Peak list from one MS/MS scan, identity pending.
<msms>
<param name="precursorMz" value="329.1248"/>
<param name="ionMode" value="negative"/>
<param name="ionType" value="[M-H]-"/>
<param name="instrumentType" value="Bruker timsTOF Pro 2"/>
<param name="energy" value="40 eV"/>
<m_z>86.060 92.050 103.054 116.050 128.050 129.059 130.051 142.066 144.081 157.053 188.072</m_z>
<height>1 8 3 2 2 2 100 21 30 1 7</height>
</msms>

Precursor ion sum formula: C16H17N4O4-. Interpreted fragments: 130.051 C5H8NO3-, 92.050 C6H6N-. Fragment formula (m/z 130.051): C5H8NO3-. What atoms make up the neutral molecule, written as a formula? C16H18N4O4. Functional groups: carboxylic acid; amide; benzene ring; morpholine. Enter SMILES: Cc1c(CC(=O)N2CCOCC2C(=O)O)nnn1-c1ccccc1.
